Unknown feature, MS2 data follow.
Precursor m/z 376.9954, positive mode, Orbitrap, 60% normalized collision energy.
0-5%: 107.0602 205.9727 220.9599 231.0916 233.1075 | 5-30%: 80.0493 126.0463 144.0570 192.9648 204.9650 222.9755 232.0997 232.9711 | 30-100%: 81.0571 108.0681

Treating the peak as [M+H]+ leaves a neutral of 376.9954 - 1.0073 = 375.9881 Da.
The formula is C16H13BrN2O2S (0.0 ppm, RDBE 11).
Major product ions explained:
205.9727 C10H7Br+, loss of C6H7N2O2S
204.9650 C10H6Br+, loss of C6H8N2O2S
126.0463 C10H6+, loss of C6H8BrN2O2S
108.0681 C6H8N2+, loss of C10H6BrO2S
107.0602 C6H7N2+, loss of C10H7BrO2S
80.0493 C5H6N+, loss of C11H8BrNO2S
Q: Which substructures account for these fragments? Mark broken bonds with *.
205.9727 *c1ccc(Br)c2ccccc12
204.9650 *c1ccc(Br)c2ccccc12
126.0463 *c1ccc(*)c2ccccc12
108.0681 *Nc1cccc(C)n1
Output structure Cc1cccc(NS(=O)(=O)c2ccc(Br)c3ccccc23)n1, formula C16H13BrN2O2S.
